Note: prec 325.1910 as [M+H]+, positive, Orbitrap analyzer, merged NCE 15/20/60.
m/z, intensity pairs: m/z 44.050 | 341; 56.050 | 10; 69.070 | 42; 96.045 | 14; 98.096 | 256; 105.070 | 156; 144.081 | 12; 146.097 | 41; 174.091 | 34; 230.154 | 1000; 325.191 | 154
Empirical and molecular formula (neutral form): C20H24N2O2. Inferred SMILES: Cc1cccc(CC(=O)N2CCCC(COc3ccncc3)C2)c1.
